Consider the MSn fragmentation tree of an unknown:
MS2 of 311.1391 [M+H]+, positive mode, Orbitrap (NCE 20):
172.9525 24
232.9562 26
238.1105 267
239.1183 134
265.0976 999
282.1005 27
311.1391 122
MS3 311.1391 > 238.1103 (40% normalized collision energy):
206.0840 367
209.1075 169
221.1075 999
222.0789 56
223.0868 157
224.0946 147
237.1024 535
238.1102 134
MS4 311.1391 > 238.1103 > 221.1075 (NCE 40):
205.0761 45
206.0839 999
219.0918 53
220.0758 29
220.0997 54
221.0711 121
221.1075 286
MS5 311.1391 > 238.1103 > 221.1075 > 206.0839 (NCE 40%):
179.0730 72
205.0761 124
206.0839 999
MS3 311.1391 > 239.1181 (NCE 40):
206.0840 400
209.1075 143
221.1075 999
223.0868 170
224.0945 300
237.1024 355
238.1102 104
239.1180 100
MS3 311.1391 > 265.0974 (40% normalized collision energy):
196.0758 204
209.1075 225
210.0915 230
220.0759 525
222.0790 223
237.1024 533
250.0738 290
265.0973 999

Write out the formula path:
C18H19N2O3+ -(C3H5O2)-> C15H14N2O+ -(HO)-> C15H13N2+ -(CH3)-> C14H10N2+
C18H19N2O3+ -(C3H4O2)-> C15H15N2O+
C18H19N2O3+ -(C2H6O)-> C16H13N2O2+
Formula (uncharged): C18H18N2O3. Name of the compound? VEGF Receptor 2 Kinase Inhibitor I. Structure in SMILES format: CCOC(=O)c1c(C)[nH]c(C=C2C(=O)Nc3ccccc32)c1C.
